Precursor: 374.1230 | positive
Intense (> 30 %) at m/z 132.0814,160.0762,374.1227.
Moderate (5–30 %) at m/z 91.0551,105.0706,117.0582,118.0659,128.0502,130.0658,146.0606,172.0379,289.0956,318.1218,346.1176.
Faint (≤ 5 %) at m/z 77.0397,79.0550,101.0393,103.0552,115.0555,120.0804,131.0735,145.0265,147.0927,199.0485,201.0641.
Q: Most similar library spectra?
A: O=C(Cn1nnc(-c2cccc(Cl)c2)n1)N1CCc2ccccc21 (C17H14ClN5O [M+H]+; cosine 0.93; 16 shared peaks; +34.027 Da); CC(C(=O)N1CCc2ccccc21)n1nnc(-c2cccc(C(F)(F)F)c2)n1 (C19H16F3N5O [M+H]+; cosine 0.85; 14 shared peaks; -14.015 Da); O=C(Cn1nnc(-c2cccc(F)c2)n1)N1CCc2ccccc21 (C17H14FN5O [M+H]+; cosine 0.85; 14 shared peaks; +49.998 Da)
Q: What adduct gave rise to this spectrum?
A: [M+H]+
Q: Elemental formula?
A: C18H14F3N5O
Q: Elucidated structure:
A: O=C(Cn1nnc(-c2cccc(C(F)(F)F)c2)n1)N1CCc2ccccc21
Q: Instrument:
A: Bruker timsTOF Pro 2
Q: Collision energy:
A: stepped 20/40/60 eV
Q: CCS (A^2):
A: 192.0
